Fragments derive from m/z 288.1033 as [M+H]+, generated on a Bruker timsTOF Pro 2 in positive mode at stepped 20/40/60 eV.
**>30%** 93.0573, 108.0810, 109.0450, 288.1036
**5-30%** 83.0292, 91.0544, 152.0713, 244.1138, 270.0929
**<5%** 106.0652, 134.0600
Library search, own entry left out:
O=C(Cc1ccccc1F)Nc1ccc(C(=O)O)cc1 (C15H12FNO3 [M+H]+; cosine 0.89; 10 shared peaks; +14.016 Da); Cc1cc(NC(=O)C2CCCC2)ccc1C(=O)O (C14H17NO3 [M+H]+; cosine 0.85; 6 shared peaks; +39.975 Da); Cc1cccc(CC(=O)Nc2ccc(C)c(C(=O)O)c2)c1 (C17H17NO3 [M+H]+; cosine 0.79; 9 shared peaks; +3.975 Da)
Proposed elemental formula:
C16H14FNO3
Fragment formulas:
270.0929 C16H13FNO2+; 244.1138 C15H15FNO+; 134.0600 C8H8NO+; 109.0450 C7H6F+; 108.0810 C7H10N+; 93.0573 C6H7N+; 91.0544 C7H7+
Moieties:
carboxylic acid, amide, benzene ring, aryl fluoride
Candidate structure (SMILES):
Cc1cc(C(=O)O)ccc1NC(=O)Cc1ccccc1F
